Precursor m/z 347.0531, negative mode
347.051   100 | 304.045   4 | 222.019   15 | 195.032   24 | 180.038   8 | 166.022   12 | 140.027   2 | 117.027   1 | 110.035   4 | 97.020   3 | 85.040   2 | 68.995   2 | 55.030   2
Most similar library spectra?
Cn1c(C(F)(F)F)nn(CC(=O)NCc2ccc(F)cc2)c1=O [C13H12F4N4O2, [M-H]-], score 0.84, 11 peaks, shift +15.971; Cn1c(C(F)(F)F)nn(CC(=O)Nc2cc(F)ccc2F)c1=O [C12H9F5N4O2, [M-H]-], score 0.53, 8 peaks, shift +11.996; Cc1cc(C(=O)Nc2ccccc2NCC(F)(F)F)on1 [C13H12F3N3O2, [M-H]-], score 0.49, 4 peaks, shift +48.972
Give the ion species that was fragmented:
[M-H]-
Mass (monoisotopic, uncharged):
348.0601
Possible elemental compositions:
C13H12ClF3N4O2 (+0.8 ppm), C10H19Cl2FN4O2S (+4.0 ppm), C16H11ClF2N4O (+4.1 ppm); 66 CHNOPSFCl formulas within 5 ppm
Formula:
C13H12ClF3N4O2
Suggested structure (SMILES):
Cc1ccc(NC(=O)Cn2nc(C(F)(F)F)n(C)c2=O)cc1Cl
Instrument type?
Orbitrap ID-X
Collision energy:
NCE 20%
